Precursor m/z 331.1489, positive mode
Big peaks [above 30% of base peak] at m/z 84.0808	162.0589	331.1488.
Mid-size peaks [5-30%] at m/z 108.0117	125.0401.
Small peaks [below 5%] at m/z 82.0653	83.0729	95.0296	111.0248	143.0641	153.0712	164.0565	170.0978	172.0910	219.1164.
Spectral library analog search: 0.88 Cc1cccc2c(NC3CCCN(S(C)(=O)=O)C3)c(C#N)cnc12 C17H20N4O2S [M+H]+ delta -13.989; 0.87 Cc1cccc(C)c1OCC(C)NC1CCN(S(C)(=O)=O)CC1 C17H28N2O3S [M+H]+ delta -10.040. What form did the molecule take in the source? [M+H]+. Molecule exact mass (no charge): 330.1413. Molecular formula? C15H23FN2O3S. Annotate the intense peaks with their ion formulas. 162.0589 C6H12NO2S+; 125.0401 C7H6FO+; 108.0117 C2H6NO2S+; 84.0808 C5H10N+; 83.0729 C5H9N+. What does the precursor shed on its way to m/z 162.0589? C9H12FNO. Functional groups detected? secondary amine, sulfonamide, benzene ring, piperidine, aryl fluoride. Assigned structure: CC(COc1ccc(F)cc1)NC1CCN(S(C)(=O)=O)CC1. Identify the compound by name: N-[1-(4-fluorophenoxy)propan-2-yl]-1-methanesulfonylpiperidin-4-amine. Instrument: Bruker timsTOF Pro 2. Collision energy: stepped 20/40/60 eV. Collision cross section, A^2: 174.7.
